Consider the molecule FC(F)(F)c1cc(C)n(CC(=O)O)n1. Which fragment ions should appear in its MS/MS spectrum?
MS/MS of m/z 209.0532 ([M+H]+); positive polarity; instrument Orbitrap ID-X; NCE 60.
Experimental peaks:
52.018 13
66.033 32 C4H4N+
68.994 11 CF3+
75.004 22
85.044 14
89.019 30
93.044 39 C5H5N2+
113.039 34
113.051 85 C5H6FN2+
115.035 53
116.030 36 C5H4F2N+
123.035 46 C6H4FN2+
134.021 100 C5H3F3N+
135.029 12
143.041 17 C6H5F2N2+
163.047 79 C6H6F3N2+
